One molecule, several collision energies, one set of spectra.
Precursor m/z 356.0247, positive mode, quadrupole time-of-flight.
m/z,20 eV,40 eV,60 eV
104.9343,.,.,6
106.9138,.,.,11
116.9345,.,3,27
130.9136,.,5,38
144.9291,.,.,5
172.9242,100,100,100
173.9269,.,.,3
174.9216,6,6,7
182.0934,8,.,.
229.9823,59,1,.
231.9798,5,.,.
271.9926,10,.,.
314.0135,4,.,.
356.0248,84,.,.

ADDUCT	[M+H]+
FRAGMENTS	271.9926 C10H11BrNO3+; 229.9823 C8H9BrNO2+; 172.9242 C5H2BrO2+; 116.9345 C3H2Br+
FORMULA	C13H14BrN3O4
SMILES	Cc1nnc(C2CN(C(=O)c3ccoc3Br)CC(C)O2)o1
